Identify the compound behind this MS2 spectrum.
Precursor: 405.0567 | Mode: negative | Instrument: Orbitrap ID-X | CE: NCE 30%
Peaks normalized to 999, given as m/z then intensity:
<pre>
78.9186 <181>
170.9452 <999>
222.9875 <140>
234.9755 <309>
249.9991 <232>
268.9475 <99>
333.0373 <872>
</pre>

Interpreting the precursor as [M-H]- gives M = 405.0567 + 1.0073, i.e. 406.0640 Da.
Allowing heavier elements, C17H19BrN4O3 fits at -0.2 ppm (RDBE 10).
Annotated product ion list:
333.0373 C14H14BrN4O-, loss of C3H4O2
249.9991 C10H9BrN3-, loss of C7H9NO3
170.9452 C6H4BrO-, loss of C11H14N4O2
78.9186 Br-, loss of C17H18N4O3; bromide
So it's CC(Oc1ccc(Br)cc1)C(=O)Nc1cnn(CC(=O)NC2CC2)c1, which fits C17H19BrN4O3.
A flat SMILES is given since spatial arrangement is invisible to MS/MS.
